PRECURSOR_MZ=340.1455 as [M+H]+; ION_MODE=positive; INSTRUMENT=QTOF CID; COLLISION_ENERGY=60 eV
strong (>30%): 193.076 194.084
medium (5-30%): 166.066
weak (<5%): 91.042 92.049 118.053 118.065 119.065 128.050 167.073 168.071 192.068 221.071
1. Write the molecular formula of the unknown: C22H17N3O
2. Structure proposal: O=C(c1ccc(-n2cnc3ccccc32)cc1)N1CCc2ccccc21
